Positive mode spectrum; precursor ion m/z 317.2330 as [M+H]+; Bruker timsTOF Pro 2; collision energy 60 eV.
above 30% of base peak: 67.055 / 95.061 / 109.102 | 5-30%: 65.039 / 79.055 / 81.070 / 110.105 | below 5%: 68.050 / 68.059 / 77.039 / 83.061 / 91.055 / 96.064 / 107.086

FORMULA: C18H28N4O
SMILES: Cn1nccc1CN1CCN(C(=O)C2(C)CC3CCC2C3)CC1
